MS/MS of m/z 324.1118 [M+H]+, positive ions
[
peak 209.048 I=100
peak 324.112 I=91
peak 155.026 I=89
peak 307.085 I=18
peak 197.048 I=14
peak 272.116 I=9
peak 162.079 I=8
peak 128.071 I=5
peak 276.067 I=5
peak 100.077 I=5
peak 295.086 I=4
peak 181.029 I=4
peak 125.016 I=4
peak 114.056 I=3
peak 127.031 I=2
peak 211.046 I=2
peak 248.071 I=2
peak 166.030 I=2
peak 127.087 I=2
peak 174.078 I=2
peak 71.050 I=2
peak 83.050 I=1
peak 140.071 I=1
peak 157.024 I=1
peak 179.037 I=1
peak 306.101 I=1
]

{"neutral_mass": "323.1037", "formula": "C15H18ClN3O3", "fragments": "307.085 C15H16ClN2O3+, 295.086 C14H16ClN2O3+, 276.067 C14H13ClN2O2+, 209.048 C10H10ClN2O+, 197.048 C9H10ClN2O+, 155.026 C8H8ClO+, 125.016 C7H6Cl+, 100.077 C5H10NO+", "smiles": "COc1ccc(Cl)cc1Cc1noc(C2OCCC2CN)n1", "instrument": "Bruker timsTOF Pro 2", "collision_energy": "20 eV", "ccs": "171.8"}
